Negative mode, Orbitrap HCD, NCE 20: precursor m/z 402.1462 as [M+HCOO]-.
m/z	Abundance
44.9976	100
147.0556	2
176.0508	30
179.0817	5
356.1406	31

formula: C19H20FN3O3
groups: lactam; methoxy; urea; benzene ring; aryl fluoride
smiles: COc1ccccc1CNC(=O)NC1CC(=O)N(c2cccc(F)c2)C1
